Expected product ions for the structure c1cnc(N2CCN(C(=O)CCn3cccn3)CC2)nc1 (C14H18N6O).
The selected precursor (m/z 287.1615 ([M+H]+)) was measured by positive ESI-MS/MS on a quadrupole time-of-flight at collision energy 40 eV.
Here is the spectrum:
dominant, over 30%: 122.072 [C6H8N3+],148.087 [C8H10N3+],165.114 [C8H13N4+]. intermediate, 5 to 30%: 69.045 [C3H5N2+],96.056 [C4H6N3+],98.060 [C5H8NO+],123.056 [C6H7N2O+],149.085,163.098 [C8H11N4+],176.082 [C9H10N3O+],219.124 [C11H15N4O+].
Ion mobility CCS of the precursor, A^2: 168.4
